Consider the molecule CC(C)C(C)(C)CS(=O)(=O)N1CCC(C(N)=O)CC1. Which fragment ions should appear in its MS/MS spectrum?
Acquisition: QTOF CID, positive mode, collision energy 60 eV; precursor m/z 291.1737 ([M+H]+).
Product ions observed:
84.0811 100 C5H10N+
112.0226 80 C5H6NS+
112.0760 58 C6H10NO+
94.0660 51 C6H8N+
82.0649 34 C5H8N+
80.0493 16 C5H6N+
78.0350 15 C5H4N+
79.0429 13 C5H5N+
77.0396 11 C6H5+
67.0541 7 C5H7+
68.0486 7 C4H6N+
114.0182 6
85.0122 6 C4H5S+
67.0421 4 C4H5N+
113.0736 3
131.0352 3
69.0699 2 C5H9+
Ion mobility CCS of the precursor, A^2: 167.5
